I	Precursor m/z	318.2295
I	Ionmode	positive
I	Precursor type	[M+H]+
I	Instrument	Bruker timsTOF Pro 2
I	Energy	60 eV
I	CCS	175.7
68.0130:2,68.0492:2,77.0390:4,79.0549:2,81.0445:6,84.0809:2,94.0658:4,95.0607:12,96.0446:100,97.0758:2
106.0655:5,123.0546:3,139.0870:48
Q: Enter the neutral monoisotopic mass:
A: 317.2216
Q: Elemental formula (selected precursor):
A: C17H28N5O+
Q: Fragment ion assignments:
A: 139.0870 C7H11N2O+, 96.0446 C5H6NO+, 95.0607 C5H7N2+
Q: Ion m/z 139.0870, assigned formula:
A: C7H11N2O+
Q: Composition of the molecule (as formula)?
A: C17H27N5O
Q: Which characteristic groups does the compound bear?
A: tertiary amine; piperidine; pyrazole
Q: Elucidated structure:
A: Cc1cc(CN(C)CC2CCCN(C)C2c2cnn(C)c2)no1
